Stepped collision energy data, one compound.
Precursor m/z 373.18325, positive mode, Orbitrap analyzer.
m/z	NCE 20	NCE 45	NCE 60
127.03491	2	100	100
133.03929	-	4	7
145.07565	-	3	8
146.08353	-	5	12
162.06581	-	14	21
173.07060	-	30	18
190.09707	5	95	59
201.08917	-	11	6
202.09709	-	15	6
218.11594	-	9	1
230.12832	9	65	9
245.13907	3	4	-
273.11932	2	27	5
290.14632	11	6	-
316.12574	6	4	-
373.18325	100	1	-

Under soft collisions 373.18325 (C20H23F2N4O+) leads; under hard collisions 127.03491 (C7H5F2+) leads.
Adduct	[M+H]+
Fragments	290.14632 C16H18F2N3+; 273.11932 C16H15F2N2+; 230.12832 C13H16N3O+; 202.09709 C11H12N3O+; 201.08917 C11H11N3O+; 190.09707 C10H12N3O+; 173.07060 C10H9N2O+; 162.06581 C8H8N3O+
Formula	C20H22F2N4O
Name	N-CYCLOPROPYL-6-(3-{[(3,4-DIFLUOROPHENYL)METHYL]AMINO}PYRROLIDIN-1-YL)PYRIDINE-3-CARBOXAMIDE
Smiles	O=C(NC1CC1)c1ccc(N2CCC(NCc3ccc(F)c(F)c3)C2)nc1
